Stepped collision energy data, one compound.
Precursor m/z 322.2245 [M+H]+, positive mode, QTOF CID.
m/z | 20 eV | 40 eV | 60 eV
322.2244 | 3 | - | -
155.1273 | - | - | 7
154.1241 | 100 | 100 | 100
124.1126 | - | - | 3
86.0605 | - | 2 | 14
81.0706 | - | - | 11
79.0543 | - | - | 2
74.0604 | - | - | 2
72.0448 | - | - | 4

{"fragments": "154.1241 C9H16NO+; 86.0605 C4H8NO+; 81.0706 C6H9+", "formula": "C16H27N5O2", "smiles": "C1CCC2C(C1)OCCN2Cc1nnnn1CC1CCOCC1"}
